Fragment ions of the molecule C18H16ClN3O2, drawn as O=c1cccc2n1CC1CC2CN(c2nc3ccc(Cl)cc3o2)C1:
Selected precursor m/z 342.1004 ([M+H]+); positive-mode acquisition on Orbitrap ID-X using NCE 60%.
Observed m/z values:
No.	Product m/z	int	label
1	160.0757	100	C10H10NO+
2	195.0321	89	C9H8ClN2O+
3	154.0054	13	C7H5ClNO+
4	132.0808	13	C9H10N+
5	342.1003	8	C18H17ClN3O2+
6	117.0573	7	C8H7N+
7	142.0652	7	C10H8N+
8	174.0914	6	C11H12NO+
9	181.0165	5	C8H6ClN2O+
10	146.0600	5	C9H8NO+
11	183.0321	3	C8H8ClN2O+
12	143.0729	3	C10H9N+
13	162.0914	3	C10H12NO+
14	168.0211	2
15	115.0542	2
16	167.0134	2
